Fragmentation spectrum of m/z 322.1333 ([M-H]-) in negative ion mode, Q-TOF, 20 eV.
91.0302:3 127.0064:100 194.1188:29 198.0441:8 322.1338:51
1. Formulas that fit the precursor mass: C16H22ClN3O2 (+1.6 ppm), C15H22N3O3P (+2.2 ppm), C19H18FN3O (-8.7 ppm); 36 CHNOPSFCl formulas within 10 ppm
2. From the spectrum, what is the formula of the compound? C16H22ClN3O2
3. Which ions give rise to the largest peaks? 198.0441 C8H9ClN3O-, 194.1188 C11H16NO2-, 127.0064 C5H4ClN2-, 91.0302 C5H3N2-
4. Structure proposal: C1CCCCC1CC(=O)NC(C)C(=O)Nc1ncccc1Cl
5. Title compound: N-(3-chloropyridin-2-yl)-2-(2-cyclohexylacetamido)propanamide
